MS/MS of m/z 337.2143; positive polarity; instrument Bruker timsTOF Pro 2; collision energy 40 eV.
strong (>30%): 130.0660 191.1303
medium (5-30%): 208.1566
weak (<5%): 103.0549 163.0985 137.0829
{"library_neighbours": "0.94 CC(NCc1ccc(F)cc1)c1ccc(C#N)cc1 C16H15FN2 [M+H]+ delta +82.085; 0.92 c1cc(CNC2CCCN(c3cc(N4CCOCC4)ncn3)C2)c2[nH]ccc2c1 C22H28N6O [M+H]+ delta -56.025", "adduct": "[M+H]+", "formula": "C19H24N6", "fragments": "208.1566 C10H18N5+, 191.1303 C10H15N4+, 130.0660 C9H8N+", "smiles": "CNc1cc(N2CCCC2CNCc2ccc3[nH]ccc3c2)ncn1"}
